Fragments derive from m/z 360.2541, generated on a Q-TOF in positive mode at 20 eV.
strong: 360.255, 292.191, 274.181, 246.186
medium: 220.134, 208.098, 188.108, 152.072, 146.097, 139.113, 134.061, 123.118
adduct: [M+H]+
formula: C22H33NO3
smiles: CC(C)(C)C1CC(NC(=O)C(OC2CCCC2)c2ccccc2)CCO1
